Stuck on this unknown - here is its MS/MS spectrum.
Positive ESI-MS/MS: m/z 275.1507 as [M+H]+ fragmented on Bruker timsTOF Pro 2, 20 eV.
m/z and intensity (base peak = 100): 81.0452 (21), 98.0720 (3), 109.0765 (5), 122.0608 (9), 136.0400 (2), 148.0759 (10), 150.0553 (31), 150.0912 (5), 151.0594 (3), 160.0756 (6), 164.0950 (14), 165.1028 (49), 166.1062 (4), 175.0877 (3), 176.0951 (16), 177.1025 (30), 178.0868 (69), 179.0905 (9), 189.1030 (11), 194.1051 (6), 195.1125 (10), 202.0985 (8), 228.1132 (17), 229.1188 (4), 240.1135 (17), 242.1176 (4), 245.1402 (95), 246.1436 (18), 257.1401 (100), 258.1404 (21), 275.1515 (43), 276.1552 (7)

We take [M+H]+, so the intact neutral weighs 275.1507 - 1.0073 = 274.1434 Da.
10 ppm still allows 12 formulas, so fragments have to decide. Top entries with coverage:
C6H20ClFN8O +0.6 ppm, 50%
C14H18N4O2 +1.6 ppm, 86%
C11H19FN4O3 -2.5 ppm, 56%
C9H19ClN8 +4.8 ppm, 50%
C9H18F4N4O +6.4 ppm, 42%
Looks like C14H18N4O2 is the answer: fragments fit, +1.6 ppm, RDBE 8.
Which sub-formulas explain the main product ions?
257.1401 C14H17N4O+, loss of water (H2O)
245.1402 C13H17N4O+, loss of formaldehyde (CH2O)
178.0868 C10H12NO2+, loss of C4H7N3
165.1028 C9H13N2O+, loss of C5H6N2O
150.0553 C8H8NO2+, loss of C6H11N3
Bond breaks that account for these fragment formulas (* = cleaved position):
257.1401 *CCC(NCc1cc[nH]n1)C(*)c1ccc(OC)nc1
245.1402 *c1ccc(C2OCCC2NCc2cc[nH]n2)cn1
178.0868 *C1CCOC1c1ccc(OC)nc1
165.1028 *NC1CCOC1c1ccc(*)nc1
We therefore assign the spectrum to COc1ccc(C2OCCC2NCc2cc[nH]n2)cn1, a compound of formula C14H18N4O2.
